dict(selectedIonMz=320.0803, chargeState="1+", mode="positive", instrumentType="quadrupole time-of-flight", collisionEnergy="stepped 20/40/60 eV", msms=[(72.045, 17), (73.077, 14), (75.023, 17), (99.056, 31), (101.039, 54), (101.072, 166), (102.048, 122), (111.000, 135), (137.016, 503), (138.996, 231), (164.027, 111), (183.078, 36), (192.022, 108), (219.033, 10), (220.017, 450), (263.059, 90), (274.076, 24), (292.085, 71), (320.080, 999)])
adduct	[M+H]+
formula	C15H14ClN3O3
smiles	O=C1CN(C(=O)Cc2coc(-c3ccc(Cl)cc3)n2)CCN1
